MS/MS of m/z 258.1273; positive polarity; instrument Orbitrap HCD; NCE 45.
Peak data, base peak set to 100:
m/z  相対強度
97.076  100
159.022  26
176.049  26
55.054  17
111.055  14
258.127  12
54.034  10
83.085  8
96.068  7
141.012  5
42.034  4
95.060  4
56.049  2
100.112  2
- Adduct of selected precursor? [M+H]+
- What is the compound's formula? C11H19N3O2S
- Please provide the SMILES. Cc1n[nH]c(C)c1S(=O)(=O)NCC1CCCC1
